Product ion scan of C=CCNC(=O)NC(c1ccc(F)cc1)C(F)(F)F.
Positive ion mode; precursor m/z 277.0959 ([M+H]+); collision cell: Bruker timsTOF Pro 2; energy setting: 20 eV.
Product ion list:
above 30% of base peak	177.033 277.097
5-30%	98.022 174.053 257.091
below 5%	127.036 200.032 214.085
Collision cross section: 153.9
